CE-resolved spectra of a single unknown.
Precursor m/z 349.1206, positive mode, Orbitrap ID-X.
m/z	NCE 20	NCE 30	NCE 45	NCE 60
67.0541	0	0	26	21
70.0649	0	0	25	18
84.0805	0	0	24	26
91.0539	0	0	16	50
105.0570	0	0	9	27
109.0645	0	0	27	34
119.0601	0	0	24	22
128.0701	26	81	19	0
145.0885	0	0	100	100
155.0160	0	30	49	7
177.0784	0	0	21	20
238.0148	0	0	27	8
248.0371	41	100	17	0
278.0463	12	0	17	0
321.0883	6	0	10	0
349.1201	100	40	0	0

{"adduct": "[M+H]+", "formula": "C17H20N2O4S", "smiles": "Cc1ccc(S(=O)(=O)n2ccc(C(=O)N3CCC(CO)C3)c2)cc1"}
